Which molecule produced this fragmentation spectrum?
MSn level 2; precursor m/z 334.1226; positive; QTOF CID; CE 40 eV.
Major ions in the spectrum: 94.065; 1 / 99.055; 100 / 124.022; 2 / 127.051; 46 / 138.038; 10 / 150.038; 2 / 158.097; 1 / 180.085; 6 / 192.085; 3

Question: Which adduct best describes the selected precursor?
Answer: [M+H]+
Question: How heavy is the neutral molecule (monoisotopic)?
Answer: 333.1147
Question: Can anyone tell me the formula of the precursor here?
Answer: C16H20N3O3S+
Question: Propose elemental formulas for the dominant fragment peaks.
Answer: 180.085 C10H14NS+, 138.038 C7H8NS+, 127.051 C5H7N2O2+, 99.055 C4H7N2O+
Question: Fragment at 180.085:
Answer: C10H14NS+
Question: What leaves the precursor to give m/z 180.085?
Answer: C6H6N2O3
Question: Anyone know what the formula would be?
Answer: C16H19N3O3S
Question: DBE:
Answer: 9
Question: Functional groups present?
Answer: amide, imide, urea, thioether, benzene ring
Question: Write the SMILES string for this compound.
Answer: CC1CCN(C(=O)CN2C(=O)CN(C)C2=O)c2ccccc2S1
